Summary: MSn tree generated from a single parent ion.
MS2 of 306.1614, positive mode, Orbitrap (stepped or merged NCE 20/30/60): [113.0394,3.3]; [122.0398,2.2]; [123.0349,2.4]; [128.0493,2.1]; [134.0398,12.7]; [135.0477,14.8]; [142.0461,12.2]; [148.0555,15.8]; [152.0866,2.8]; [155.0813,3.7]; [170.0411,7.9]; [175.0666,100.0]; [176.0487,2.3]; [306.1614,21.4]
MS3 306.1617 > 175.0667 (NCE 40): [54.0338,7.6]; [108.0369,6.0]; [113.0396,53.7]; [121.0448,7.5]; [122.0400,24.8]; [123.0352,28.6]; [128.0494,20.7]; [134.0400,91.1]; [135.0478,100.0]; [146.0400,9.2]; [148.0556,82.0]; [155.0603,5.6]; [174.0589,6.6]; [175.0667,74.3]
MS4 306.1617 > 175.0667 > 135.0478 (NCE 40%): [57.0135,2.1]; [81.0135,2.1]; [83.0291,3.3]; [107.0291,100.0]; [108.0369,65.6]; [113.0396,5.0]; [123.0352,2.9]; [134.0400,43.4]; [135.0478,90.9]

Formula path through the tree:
C16H21FN3O2+ -(C6H13NO2)-> C10H8FN2+ -(C2H2N)-> C8H6FN+
adduct: [M+H]+
formula: C16H20FN3O2
smiles: OCCC1COCCN1Cc1ccn(-c2cccc(F)c2)n1
